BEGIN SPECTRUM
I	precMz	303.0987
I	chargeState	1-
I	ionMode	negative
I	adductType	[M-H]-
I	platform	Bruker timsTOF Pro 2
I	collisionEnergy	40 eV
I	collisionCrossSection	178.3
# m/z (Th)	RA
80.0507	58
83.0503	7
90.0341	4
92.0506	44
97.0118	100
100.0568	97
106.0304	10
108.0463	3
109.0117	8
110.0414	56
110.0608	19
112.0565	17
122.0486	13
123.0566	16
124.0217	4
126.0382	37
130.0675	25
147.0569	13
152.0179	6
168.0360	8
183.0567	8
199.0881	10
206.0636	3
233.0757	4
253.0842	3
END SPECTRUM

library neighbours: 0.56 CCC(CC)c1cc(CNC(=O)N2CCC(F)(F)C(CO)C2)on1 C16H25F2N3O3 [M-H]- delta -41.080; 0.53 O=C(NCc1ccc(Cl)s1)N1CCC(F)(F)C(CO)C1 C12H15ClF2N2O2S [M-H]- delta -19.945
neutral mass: 304.1057
candidate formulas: C15H16N2O5 (+0.2 ppm), C13H18F2N2O2S (+0.9 ppm), C12H17FN2O6 (-3.6 ppm), C10H16F4N2O4 (+4.5 ppm); 50 CHNOPSFCl formulas within 10 ppm
formula: C13H18F2N2O2S
smiles: Cc1ccc(CNC(=O)N2CCC(F)(F)C(CO)C2)s1
